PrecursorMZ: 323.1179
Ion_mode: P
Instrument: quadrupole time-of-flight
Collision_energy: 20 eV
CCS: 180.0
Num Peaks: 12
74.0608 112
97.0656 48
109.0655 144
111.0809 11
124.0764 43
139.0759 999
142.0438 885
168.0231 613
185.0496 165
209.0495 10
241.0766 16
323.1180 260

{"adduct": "[M+H]+", "formula": "C14H18N4O3S", "fragments": "168.0231 C6H6N3OS+; 142.0438 C5H8N3S+; 139.0759 C8H11O2+", "smiles": "COCC(NC(=O)Nc1nnc(C2CC2)s1)c1ccc(C)o1"}
